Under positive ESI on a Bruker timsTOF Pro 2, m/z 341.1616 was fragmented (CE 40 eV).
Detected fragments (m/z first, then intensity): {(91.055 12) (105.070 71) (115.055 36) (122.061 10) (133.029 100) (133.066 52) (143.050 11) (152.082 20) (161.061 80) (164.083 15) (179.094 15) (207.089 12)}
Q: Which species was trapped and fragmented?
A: [M+H]+
Q: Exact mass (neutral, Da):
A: 340.1535
Q: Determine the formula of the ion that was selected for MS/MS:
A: C18H21N4O3+
Q: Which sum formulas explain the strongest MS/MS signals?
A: 161.061 C10H9O2+, 133.029 C8H5O2+, 105.070 C8H9+
Q: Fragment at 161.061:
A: C10H9O2+
Q: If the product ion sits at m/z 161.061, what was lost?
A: C8H12N4O
Q: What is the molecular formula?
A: C18H20N4O3
Q: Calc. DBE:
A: 11
Q: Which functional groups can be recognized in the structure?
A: amide; phenol; aniline nitrogen; benzene ring; pyrrolidine; pyrimidine
Q: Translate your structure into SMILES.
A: c1(C(=O)N2CCC(c3cc(O)nc(N)n3)C2)ccccc1OCC=C
Q: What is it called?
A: 2-amino-6-{1-[2-(prop-2-en-1-yloxy)benzoyl]pyrrolidin-3-yl}pyrimidin-4-ol
